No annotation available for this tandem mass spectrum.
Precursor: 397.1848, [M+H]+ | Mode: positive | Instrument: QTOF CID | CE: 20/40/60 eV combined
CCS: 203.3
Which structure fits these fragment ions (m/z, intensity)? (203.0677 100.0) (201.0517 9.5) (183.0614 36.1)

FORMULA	C22H22F2N4O
SMILES	Fc1ccc(C(c2ccc(F)cc2)N2CCN(c3nnc(C4CC4)o3)CC2)cc1
